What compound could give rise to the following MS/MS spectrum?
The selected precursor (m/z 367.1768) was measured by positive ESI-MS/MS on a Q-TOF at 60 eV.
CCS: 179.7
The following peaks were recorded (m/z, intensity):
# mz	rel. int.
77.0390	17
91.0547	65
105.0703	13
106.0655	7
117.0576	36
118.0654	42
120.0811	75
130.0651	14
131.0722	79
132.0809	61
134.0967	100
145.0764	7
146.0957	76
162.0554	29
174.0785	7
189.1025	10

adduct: [M+H]+
formula: C20H22N4O3
smiles: CN1CCN(C(=O)NCCn2c(=O)oc3ccccc32)Cc2ccccc21
